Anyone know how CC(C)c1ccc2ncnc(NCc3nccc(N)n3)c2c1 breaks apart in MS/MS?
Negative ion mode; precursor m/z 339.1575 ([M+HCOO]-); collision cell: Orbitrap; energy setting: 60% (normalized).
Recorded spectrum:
44.998[100]
67.030[29]
94.040[12] (C4H4N3-)
184.087[5]
251.130[3]
186.103[2] (C11H12N3-)
235.099[2]
